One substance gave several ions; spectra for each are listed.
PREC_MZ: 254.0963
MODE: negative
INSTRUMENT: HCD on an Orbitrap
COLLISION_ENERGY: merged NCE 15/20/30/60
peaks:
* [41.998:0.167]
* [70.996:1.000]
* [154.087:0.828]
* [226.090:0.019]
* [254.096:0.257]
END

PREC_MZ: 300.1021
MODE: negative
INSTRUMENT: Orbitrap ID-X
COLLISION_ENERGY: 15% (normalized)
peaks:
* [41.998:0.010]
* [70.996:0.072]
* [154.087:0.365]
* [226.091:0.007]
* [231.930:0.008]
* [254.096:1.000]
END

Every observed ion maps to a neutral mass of 255.1036 from 254.0963 as [M-H]-; 255.1039 from 300.1021 as [M+HCOO]-.
From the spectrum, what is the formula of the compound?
C11H17N3O2S
Peak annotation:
from the [M+HCOO]- precursor, 254.096 C11H16N3O2S-; 154.087 C8H12NO2-
Give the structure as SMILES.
Cc1nnsc1C(=O)NCC1(O)CCCCC1
